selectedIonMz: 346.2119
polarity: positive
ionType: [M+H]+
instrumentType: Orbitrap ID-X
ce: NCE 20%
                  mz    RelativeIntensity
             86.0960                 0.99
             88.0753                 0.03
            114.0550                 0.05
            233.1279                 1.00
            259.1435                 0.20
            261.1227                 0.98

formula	C19H27N3O3
smiles	O=C(NC(Cc1ccccc1)C(=O)N1CCCCC1)N1CCOCC1
